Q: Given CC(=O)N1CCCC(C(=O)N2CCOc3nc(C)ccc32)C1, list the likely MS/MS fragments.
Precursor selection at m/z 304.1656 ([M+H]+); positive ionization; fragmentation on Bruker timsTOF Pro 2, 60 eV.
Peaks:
INTENSE (> 30 %)	84.0810 [C5H10N+]; 112.0763 [C6H10NO+]; 151.0871 [C8H11N2O+]
MODERATE (5–30 %)	69.0702 [C5H9+]; 80.0497 [C5H6N+]; 81.0576 [C5H7N+]; 82.0649 [C5H8N+]; 92.0497 [C6H6N+]; 94.0652 [C6H8N+]; 95.0605 [C5H7N2+]; 106.0656 [C7H8N+]; 109.0521 [C6H7NO+]; 117.0453 [C7H5N2+]; 123.0624; 123.0921 [C7H11N2+]; 133.0765 [C8H9N2+]; 149.0715 [C8H9N2O+]
FAINT (≤ 5 %)	65.0386 [C5H5+]; 67.0549 [C5H7+]; 118.0523 [C7H6N2+]
